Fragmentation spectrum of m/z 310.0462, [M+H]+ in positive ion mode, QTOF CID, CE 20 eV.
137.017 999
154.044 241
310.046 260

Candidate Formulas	C13H9F2N3O2S (+1.8 ppm), C14H12ClNO5 (-4.8 ppm), C11H13ClFNO6 (-8.5 ppm); 67 CHNOPSFCl formulas within 10 ppm
Formula	C13H9F2N3O2S
Smiles	O=C(NCc1cn2ccsc2n1)c1c(O)cc(F)cc1F
